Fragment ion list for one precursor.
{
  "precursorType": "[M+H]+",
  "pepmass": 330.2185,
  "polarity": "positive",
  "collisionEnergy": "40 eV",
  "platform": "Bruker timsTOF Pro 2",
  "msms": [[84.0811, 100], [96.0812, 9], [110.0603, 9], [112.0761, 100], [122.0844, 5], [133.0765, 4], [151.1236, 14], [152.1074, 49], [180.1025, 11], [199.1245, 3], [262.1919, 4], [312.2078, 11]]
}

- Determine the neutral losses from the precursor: H2O (water) to 312.2078
- Diagnostic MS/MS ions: 84.0811 = tetrahydropyridinium (piperidine type)
- Give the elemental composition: C19H27N3O2
- What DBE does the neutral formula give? 8
- Connectivity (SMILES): CCN(C)c1ccccc1NC(=O)C1CCCN(C(=O)C2CC2)C1
